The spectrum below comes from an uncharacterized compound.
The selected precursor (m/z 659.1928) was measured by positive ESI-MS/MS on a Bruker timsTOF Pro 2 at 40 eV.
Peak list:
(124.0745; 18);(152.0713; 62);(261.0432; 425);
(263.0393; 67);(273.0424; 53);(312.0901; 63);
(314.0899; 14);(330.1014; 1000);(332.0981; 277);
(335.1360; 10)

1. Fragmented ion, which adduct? [2M+H]+
2. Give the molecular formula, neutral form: C17H16ClN3O2
3. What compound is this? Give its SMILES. O=C(Nc1ccc(Cl)c2cccnc12)C1CC(=O)N(C2CC2)C1
